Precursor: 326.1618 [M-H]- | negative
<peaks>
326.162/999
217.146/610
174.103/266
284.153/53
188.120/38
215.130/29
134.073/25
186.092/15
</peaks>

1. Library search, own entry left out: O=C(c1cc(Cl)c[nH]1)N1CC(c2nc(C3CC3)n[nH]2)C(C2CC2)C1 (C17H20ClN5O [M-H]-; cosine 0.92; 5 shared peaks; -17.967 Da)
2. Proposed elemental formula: C17H21N5O2
3. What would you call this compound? 3-cyclopropyl-5-[(3R,4R)-4-cyclopropyl-1-(5-methyl-1,3-oxazole-4-carbonyl)pyrrolidin-3-yl]-1H-1,2,4-triazole
4. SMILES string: Cc1ocnc1C(=O)N1CC(c2nc(C3CC3)n[nH]2)C(C2CC2)C1
5. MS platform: Bruker timsTOF Pro 2
6. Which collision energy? 20/40/60 eV combined
7. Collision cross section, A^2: 195.1
